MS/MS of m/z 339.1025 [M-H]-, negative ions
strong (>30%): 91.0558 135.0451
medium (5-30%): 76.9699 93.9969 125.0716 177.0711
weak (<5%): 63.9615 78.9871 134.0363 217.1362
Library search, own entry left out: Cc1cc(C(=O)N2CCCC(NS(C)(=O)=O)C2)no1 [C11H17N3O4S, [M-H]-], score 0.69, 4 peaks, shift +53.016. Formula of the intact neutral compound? C15H20N2O5S. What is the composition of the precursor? C15H19N2O5S-. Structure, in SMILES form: CS(=O)(=O)N1CCCC1CNC(=O)Cc1ccc(C(=O)O)cc1. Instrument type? Bruker timsTOF Pro 2. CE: 40 eV. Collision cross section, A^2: 174.5.
